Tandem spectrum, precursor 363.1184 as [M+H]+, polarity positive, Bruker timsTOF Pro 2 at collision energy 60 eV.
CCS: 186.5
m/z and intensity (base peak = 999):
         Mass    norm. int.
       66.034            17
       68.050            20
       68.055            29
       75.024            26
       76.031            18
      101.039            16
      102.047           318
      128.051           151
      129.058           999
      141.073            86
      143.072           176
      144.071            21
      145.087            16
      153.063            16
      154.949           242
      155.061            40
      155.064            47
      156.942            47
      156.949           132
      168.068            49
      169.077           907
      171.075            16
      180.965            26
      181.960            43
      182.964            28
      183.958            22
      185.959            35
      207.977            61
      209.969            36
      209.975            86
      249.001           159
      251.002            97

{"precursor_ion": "C17H24BrN4+", "formula": "C17H23BrN4", "rdbe": "8", "groups": "secondary amine; tertiary amine; benzene ring; piperidine; pyrazole; aryl bromide", "smiles": "Cc1nn(-c2ccc(Br)cc2)cc1CN(C)C1CCNCC1"}
